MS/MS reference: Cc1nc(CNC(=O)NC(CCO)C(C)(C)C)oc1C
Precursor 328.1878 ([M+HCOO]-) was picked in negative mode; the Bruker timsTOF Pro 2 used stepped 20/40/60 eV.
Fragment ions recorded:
**large (above 30% of base peak)** 282.181 [C14H24N3O3-]	219.162
**medium (5-30%)** 176.120 [C10H14N3-]
**small (below 5%)** 124.089 [C6H10N3-]	125.071 [C6H9N2O-]	151.054	107.060 [C6H7N2-]
CCS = 183.1
